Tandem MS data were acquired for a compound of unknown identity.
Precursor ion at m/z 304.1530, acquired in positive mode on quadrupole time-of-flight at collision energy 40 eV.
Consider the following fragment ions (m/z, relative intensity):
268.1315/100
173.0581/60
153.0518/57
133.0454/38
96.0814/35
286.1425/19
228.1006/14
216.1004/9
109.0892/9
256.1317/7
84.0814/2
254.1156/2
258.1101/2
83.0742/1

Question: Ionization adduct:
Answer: [M+H]+
Question: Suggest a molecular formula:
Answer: C15H20F3NO2
Question: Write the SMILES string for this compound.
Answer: OCC1(O)CCCN(CCc2cccc(C(F)(F)F)c2)C1
